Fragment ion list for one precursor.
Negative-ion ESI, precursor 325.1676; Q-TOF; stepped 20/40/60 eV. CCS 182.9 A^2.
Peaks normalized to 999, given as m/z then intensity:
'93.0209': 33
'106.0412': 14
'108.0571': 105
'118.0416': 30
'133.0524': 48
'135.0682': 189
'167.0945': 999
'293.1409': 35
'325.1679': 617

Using [M-H]-, the arithmetic 325.1676 + 1.0073 gives 326.1749 Da for M.
32 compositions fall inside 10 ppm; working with C18H22N4O2 (+1.8 ppm; RDBE 10).
My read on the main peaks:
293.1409 C17H17N4O-, loss of methanol (CH4O)
167.0945 C7H11N4O-, loss of C11H10O
135.0682 C6H7N4-, loss of C12H14O2
133.0524 C6H5N4-, loss of C12H16O2
108.0571 C5H6N3-, loss of C13H15NO2
93.0209 C3HN4-, loss of C15H20O2
Record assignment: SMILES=COC1CC(c2ncn[nH]2)N(C(=O)CCC=Cc2ccccc2)C1; formula=C18H22N4O2
